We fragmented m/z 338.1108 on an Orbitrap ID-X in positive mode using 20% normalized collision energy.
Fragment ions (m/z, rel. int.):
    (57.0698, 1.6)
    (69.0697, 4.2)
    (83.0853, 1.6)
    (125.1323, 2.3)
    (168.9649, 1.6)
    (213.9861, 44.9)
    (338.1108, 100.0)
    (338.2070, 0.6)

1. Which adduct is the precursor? [M+H]+
2. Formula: C17H24BrNO
3. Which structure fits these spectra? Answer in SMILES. CC1CC(NC(=O)Cc2ccc(Br)cc2)CC(C)(C)C1
4. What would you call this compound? 2-(4-bromophenyl)-N-(3,3,5-trimethylcyclohexyl)acetamide
